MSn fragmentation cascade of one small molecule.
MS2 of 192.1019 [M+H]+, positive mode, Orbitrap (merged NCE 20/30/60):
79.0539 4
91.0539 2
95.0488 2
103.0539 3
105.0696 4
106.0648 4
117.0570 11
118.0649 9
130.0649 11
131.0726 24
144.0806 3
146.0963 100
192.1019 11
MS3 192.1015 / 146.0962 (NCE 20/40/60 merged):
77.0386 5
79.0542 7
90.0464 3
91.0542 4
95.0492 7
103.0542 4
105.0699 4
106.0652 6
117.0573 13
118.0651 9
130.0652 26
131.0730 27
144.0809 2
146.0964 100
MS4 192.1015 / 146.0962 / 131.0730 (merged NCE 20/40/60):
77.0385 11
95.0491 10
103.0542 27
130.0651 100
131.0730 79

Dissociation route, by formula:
C11H14NO2+, minus CH2O2 gives C10H12N+, minus CH3 gives C9H9N+
formula	C11H13NO2
smiles	CC1CC(C(=O)O)c2ccccc2N1
